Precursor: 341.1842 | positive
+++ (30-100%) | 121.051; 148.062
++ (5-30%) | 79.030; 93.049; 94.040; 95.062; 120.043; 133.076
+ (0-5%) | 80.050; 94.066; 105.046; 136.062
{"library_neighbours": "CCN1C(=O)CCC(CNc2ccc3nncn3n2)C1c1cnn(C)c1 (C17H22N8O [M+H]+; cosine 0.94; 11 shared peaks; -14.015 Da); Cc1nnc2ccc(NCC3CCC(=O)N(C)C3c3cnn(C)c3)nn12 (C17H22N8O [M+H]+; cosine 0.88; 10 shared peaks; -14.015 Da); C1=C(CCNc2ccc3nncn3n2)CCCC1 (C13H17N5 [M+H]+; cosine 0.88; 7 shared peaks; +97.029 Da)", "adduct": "[M+H]+", "formula": "C16H20N8O", "fragments": "148.062 C6H6N5+, 133.076 C8H9N2+, 121.051 C5H5N4+", "smiles": "CN1C(=O)CCC(CNc2ccc3nncn3n2)C1c1cnn(C)c1", "instrument": "Bruker timsTOF Pro 2", "collision_energy": "60 eV", "ccs": "181.5"}
